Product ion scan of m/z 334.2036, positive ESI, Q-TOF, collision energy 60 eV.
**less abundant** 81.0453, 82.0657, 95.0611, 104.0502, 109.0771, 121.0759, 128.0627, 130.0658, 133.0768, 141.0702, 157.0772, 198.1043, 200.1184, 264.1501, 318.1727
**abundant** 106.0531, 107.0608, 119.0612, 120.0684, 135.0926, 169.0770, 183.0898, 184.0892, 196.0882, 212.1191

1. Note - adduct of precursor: [M+H]+
2. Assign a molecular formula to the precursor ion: C20H24N5+
3. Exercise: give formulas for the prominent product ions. 212.1191 C13H14N3+, 135.0926 C8H11N2+, 120.0684 C7H8N2+, 119.0612 C7H7N2+, 107.0608 C6H7N2+
4. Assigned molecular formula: C20H23N5
5. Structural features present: aniline nitrogen; benzene ring; piperidine; imidazole
6. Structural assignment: CCc1cc(N2CCC(c3ncc[nH]3)CC2)nnc1-c1ccccc1
